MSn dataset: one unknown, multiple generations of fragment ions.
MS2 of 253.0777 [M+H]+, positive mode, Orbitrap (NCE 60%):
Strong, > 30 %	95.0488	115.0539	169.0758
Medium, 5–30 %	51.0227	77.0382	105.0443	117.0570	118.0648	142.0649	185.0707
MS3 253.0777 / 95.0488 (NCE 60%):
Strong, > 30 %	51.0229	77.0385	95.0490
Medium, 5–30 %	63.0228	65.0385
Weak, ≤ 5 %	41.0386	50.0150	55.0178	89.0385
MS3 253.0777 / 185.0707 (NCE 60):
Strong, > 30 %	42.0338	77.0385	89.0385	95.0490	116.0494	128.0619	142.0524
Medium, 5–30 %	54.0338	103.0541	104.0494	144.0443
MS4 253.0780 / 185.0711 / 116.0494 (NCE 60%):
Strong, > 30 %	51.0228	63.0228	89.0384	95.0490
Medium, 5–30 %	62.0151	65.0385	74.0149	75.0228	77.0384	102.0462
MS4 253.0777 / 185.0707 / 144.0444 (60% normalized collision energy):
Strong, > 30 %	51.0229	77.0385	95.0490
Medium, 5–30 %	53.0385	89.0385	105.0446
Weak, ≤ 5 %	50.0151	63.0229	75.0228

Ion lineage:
C12H11F2N2O2+, minus CH2F2O gives C11H9N2O+, minus C2H3N gives C9H6NO+
Formula: C12H10F2N2O2
Name: 5-(difluoromethyl)-3-methyl-1-phenyl-1H-pyrazole-4-carboxylic acid
Smiles: C(=O)(O)c1c(C)nn(-c2ccccc2)c1C(F)F
